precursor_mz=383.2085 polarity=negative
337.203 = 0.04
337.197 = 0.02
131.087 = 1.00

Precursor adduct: [M+HCOO]-. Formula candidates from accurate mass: C16H31FO6 (-0.5 ppm), C20H26N4O (-1.1 ppm), C20H31FOS (+6.9 ppm), C16H32ClFN2O2 (-9.9 ppm); 23 CHNOPSFCl formulas within 10 ppm. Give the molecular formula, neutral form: C20H26N4O. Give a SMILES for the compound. c1(C=CCC(=O)NC(c2nnc3n2CCC3)C(C)C)ccc(C)cc1. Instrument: Bruker timsTOF Pro 2. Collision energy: 40 eV. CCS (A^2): 197.5.
